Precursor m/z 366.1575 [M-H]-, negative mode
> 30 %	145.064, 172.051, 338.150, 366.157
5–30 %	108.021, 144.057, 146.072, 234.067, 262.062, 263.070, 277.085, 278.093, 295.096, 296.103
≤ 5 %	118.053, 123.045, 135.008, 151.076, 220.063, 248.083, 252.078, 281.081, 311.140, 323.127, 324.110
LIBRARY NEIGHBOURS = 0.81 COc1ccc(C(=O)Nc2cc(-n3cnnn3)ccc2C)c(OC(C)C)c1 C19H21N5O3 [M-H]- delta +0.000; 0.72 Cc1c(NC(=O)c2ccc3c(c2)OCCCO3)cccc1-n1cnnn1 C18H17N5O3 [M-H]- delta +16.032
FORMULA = C19H21N5O3
PRECURSOR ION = C19H20N5O3-
SMILES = CCCOc1cc(OC)ccc1C(=O)Nc1cc(-n2cnnn2)ccc1C
INSTRUMENT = Bruker timsTOF Pro 2
COLLISION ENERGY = 20/40/60 eV combined
CCS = 193.3
